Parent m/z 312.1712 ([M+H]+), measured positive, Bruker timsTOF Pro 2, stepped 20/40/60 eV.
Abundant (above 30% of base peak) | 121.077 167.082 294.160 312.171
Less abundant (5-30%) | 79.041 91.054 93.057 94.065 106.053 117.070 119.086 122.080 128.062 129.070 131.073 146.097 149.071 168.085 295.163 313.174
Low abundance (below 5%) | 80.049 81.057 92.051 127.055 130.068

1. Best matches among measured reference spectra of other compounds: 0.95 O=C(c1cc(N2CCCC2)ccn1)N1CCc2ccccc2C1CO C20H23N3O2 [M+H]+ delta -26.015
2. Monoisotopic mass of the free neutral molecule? 311.1634
3. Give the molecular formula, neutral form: C18H21N3O2
4. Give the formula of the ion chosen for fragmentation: C18H22N3O2+
5. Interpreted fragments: 294.160 C18H20N3O+; 146.097 C10H12N+; 129.070 C10H9+; 121.077 C7H9N2+; 106.053 C6H6N2+
6. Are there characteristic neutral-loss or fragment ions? 91.054 = benzyl/tropylium
7. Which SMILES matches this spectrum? C1(CO)c2ccccc2CCN1C(=O)c1cc(N(C)C)ccn1
